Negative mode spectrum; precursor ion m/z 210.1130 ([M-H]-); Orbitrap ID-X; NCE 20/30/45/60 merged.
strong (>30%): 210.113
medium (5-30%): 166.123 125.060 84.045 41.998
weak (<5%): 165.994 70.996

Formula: C11H17NO3
Smiles: O=C(O)C1CCC(NC(=O)C2CC2)CC1
Name: 4-cyclopropaneamidocyclohexane-1-carboxylic acid
